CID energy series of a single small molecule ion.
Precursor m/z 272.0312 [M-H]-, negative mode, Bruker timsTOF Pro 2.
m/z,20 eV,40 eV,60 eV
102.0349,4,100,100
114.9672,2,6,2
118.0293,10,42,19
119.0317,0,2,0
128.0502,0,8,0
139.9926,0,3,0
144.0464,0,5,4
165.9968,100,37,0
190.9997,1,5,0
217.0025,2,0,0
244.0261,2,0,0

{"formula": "C10H9F2N3O2S", "smiles": "O=S(=O)(c1ccc(Cn2ccnn2)cc1)C(F)F"}
